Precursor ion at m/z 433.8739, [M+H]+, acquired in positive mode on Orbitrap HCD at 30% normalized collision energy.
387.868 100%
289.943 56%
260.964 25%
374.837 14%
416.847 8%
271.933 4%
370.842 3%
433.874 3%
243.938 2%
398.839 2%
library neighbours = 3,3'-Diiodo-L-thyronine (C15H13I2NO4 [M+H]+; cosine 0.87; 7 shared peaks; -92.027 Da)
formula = C9H9I2NO3
fragments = 416.847 C9H7I2O3+, 387.868 C8H8I2NO+, 370.842 C8H5I2O+, 289.943 C9H7IO3+, 271.933 C9H5IO2+, 260.964 C8H8INO+
neutral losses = H3N (ammonia) to 416.847, CH2O2 (formic acid (or H2O + CO)) to 387.868
smiles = NC(Cc1cc(I)c(O)c(I)c1)C(=O)O
name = 3,5-Diiodo-L-tyrosine
main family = Hominidae
